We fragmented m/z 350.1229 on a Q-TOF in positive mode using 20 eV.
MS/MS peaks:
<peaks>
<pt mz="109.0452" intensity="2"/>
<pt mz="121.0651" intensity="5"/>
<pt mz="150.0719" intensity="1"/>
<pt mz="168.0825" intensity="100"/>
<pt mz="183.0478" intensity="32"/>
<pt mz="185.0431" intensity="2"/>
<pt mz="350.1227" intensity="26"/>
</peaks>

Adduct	[M+H]+
Formula	C18H20FNO3S
Smiles	CC(c1ccc(S(C)(=O)=O)cc1)N(C)C(=O)Cc1cccc(F)c1
